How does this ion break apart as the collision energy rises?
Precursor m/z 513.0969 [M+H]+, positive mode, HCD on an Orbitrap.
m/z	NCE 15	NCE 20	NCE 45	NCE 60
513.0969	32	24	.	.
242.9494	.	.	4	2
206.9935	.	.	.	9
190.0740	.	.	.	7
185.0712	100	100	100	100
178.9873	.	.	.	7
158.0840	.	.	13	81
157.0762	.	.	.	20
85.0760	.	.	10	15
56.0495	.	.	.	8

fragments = 185.0712 C11H9N2O+; 158.0840 C10H10N2+; 157.0762 C10H9N2+; 85.0760 C4H9N2+
formula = C22H20ClF3N4O3S
name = Smurf1-IN-A01
smiles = Cc1ccnn1-c1ccc(C(=O)N2CCN(S(=O)(=O)c3ccc(Cl)c(C(F)(F)F)c3)CC2)cc1
